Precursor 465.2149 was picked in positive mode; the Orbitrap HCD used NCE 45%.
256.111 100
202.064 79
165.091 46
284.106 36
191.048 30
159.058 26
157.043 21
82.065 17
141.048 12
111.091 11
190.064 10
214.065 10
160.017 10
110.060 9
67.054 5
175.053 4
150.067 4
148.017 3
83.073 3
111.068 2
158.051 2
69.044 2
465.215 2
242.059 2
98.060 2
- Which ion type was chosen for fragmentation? [M+H]+
- State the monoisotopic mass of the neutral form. 464.2093
- Formula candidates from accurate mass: C23H39ClFO2PS (-1.0 ppm), C18H34F2O11 (+1.5 ppm), C25H29ClN6O (-3.3 ppm), C22H32N4O5S (-3.7 ppm), C21H38FN2O2PS2 (-4.3 ppm); 107 CHNOPSFCl formulas within 5 ppm
- State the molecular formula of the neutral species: C22H32N4O5S
- Moieties: amide, methoxy, sulfonamide, benzene ring, piperidine, imidazole
- Propose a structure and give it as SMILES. COc1ccc(CCNC(=O)C2CCN(S(=O)(=O)c3cn(C(C)C)cn3)CC2)cc1OC
- Proposed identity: N-[2-(3,4-DIMETHOXYPHENYL)ETHYL]-1-{[1-(PROPAN-2-YL)-1H-IMIDAZOL-4-YL]SULFONYL}PIPERIDINE-4-CARBOXAMIDE
